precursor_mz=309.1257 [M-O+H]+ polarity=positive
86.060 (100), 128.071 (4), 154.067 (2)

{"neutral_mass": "324.1144", "formula": "C15H20N2O4S", "precursor_ion": "C15H21N2O3S+", "smiles": "c1cc(C(N)=O)ccc1S(=O)(=O)N1CCOC2CCCCC21", "instrument": "Bruker timsTOF Pro 2", "collision_energy": "40 eV", "ccs": "165.4"}
